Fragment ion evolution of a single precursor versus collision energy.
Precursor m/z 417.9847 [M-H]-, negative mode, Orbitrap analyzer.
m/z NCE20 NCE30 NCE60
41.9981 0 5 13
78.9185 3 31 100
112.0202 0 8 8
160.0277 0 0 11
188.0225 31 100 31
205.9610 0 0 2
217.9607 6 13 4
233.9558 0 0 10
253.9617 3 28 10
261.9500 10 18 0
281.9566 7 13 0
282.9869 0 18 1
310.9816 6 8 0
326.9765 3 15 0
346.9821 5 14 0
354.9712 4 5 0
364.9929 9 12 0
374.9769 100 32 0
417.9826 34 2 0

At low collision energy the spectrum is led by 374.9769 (C16H9BrFN2O3-); at high energy, 78.9185 (Br-) takes over.
Question: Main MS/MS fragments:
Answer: 374.9769 C16H9BrFN2O3-; 346.9821 C15H9BrFN2O2-; 326.9765 C15H8BrN2O2-; 282.9869 C14H8BrN2-; 281.9566 C11H6BrFNO2-; 261.9500 C11H5BrNO2-; 253.9617 C10H6BrFNO-; 188.0225 C9H4N2O3-
Question: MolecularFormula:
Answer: C17H11BrFN3O4
Question: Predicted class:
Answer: Benzene and substituted derivatives / Halobenzenes
Question: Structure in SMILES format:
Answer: O=C1CC2(C(=O)N1)C(=O)N(Cc1ccc(Br)cc1F)C(=O)c1cccn12
Question: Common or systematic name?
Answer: Ranirestat
